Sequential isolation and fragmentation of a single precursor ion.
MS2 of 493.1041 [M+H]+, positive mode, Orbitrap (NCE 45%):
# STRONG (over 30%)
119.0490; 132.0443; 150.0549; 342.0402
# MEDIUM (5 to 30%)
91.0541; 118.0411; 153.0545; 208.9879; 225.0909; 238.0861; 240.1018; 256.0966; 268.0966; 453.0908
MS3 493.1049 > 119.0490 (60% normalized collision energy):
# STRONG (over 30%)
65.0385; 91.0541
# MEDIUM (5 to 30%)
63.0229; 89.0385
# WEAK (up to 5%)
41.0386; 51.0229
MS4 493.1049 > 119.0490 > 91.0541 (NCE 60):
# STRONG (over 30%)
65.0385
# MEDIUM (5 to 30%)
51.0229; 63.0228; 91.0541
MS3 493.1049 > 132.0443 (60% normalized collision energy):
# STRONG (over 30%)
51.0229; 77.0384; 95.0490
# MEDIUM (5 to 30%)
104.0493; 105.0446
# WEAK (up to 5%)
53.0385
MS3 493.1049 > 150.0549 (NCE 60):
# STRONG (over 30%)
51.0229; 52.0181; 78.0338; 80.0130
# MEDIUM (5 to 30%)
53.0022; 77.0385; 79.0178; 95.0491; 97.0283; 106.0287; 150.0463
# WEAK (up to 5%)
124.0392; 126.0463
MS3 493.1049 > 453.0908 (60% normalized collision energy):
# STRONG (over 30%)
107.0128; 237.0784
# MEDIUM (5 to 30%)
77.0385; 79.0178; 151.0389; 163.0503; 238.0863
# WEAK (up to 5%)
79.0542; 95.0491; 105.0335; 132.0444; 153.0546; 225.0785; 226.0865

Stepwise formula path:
C23H20F3N2O5S+ -(C15H13F3N2O4S)-> C8H7O+ -(CO)-> C7H7+
C23H20F3N2O5S+ -(C15H14F3NO4S)-> C8H6NO+
C23H20F3N2O5S+ -(C15H12F3NO3S)-> C8H8NO2+
C23H20F3N2O5S+ -(F2H2)-> C23H18FN2O5S+
State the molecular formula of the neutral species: C23H19F3N2O5S. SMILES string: O=C(Nc1ccc2c(c1)OCCO2)c1ccc(CNS(=O)(=O)c2cccc(C(F)(F)F)c2)cc1.
